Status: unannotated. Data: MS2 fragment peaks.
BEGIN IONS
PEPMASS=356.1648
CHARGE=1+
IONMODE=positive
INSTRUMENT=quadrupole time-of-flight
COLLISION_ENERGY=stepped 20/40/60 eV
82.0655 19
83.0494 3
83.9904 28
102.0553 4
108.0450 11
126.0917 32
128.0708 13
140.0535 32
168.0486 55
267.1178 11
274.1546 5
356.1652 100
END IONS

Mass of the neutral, [M+H]+ basis: 356.1648 - 1.0073 = 355.1575 Da
My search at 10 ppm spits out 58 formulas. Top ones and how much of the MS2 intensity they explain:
C16H25N3O4S +2.7 ppm, 98%
C14H22FN7OS -4.3 ppm, 87%
C16H25F4NOS -5.0 ppm, 87%
C10H26N7O3PS +5.6 ppm, 100%
Tied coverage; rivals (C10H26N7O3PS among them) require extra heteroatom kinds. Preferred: C16H25N3O4S, +2.7 ppm, RDBE 6.
Interpreting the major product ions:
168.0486 C8H10NOS+, loss of C8H16N2O3
140.0535 C7H10NS+, loss of C9H16N2O4
126.0917 C7H12NO+, loss of C9H14N2O3S
83.9904 C3H2NS+, loss of C13H24N2O4
82.0655 C5H8N+, loss of C11H18N2O4S
Taken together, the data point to CN(CC(=O)O)CC1CN(C(=O)c2cnc(C(C)(C)C)s2)CCO1 (C16H25N3O4S).
The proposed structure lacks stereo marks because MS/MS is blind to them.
